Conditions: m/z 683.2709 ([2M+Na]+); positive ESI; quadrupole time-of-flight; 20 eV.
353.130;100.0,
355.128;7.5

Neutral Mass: 330.1402
Formula: C18H22N2O2S
Fragments: 353.130 C18H22N2NaO2S+
